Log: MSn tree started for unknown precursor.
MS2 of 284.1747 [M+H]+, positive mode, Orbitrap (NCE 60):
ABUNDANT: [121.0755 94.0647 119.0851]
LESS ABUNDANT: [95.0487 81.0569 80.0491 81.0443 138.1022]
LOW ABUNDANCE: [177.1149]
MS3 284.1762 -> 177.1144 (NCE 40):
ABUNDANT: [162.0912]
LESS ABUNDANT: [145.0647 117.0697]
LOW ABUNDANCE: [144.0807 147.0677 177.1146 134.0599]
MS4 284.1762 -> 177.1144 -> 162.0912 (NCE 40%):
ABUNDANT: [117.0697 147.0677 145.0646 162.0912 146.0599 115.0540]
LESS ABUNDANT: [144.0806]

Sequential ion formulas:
C17H22N3O+ -(C6H7N2)-> C11H15NO+ -(CH3)-> C10H12NO+
Formula: C17H21N3O
Smiles: CCc1cccc(CC(=O)NC2CCc3[nH]ncc3C2)c1
